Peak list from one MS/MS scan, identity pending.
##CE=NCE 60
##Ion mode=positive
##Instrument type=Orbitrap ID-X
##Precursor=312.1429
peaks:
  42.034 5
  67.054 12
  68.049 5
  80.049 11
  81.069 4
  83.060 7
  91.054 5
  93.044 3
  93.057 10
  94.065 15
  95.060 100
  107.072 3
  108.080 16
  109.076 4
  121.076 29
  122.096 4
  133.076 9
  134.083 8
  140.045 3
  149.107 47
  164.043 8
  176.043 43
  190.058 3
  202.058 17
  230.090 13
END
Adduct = [M+H]+
Precursor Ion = C14H17F3N5+
Formula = C14H16F3N5
Smiles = n1(C)cc(C2CCCCN2c2cc(C(F)(F)F)ncn2)cn1
